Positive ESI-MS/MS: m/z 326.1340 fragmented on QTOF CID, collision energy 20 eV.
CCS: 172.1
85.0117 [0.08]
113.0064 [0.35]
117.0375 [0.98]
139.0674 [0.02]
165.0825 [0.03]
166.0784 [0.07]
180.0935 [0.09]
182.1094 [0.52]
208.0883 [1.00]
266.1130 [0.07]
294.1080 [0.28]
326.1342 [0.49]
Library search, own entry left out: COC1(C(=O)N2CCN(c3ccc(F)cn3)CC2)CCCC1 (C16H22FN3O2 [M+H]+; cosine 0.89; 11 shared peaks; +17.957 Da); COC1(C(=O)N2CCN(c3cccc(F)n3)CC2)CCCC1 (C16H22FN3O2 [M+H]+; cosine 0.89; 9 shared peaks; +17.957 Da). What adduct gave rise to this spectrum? [M+H]+. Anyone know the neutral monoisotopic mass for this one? 325.1260. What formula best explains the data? C15H20FN3O2S. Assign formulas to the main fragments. 294.1080 C14H17FN3OS+, 266.1130 C13H17FN3S+, 208.0883 C10H11FN3O+, 182.1094 C9H13FN3+, 180.0935 C9H11FN3+, 166.0784 C8H9FN3+, 165.0825 C9H10FN2+, 117.0375 C5H9OS+. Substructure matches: amide, methoxy, thioether, pyridine, piperazine, aryl fluoride. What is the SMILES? COC1(C(=O)N2CCN(c3cccc(F)n3)CC2)CCSC1.
